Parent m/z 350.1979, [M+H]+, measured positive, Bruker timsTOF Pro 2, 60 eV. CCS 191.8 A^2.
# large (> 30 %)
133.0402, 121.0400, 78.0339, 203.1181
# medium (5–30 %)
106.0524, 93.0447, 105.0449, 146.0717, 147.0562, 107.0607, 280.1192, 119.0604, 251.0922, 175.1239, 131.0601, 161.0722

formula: C20H23N5O
groups: amide, aniline nitrogen, benzene ring, pyridine, pyrazole
smiles: Cc1cc2[nH]ncc2cc1NC(=O)c1ccc(N2CCCCCC2)nc1
